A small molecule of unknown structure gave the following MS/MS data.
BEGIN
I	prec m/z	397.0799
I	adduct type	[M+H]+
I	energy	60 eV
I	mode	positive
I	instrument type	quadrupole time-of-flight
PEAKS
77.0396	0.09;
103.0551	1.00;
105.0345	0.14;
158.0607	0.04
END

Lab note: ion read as [M+H]+, so M = 397.0799 - 1.0073 = 396.0726 Da.
Formula: C19H16N4O2S2, +2.9 ppm, RDBE 14 (one of 224 candidates at 10 ppm).
My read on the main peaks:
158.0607 C10H8NO+, loss of C9H9N3OS2
105.0345 C7H5O+, loss of C12H12N4OS2
77.0396 C6H5+, loss of C13H12N4O2S2; phenyl
Annotated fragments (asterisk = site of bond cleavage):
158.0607 *Cc1ncc(-c2ccccc2)o1
105.0345 *c1cccc(OC)c1
77.0396 *c1ccccc1
Solution: N-(3-methoxyphenyl)-5-{[(5-phenyl-1,3-oxazol-2-yl)methyl]sulfanyl}-1,3,4-thiadiazol-2-amine (C19H16N4O2S2), SMILES COc1cccc(Nc2nnc(SCc3ncc(-c4ccccc4)o3)s2)c1.
